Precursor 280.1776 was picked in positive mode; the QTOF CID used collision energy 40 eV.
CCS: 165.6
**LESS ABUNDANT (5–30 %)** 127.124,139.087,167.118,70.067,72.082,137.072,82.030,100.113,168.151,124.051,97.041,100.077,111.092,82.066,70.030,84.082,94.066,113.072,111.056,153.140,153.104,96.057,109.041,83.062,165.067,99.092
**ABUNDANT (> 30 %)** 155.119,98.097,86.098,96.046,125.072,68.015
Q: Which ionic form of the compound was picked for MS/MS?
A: [M+H]+
Q: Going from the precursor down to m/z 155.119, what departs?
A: C5H7N3O
Q: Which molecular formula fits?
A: C13H21N5O2
Q: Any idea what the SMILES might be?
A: CCCN1CCCN(C(=O)c2cnnn2CC)CC1=O
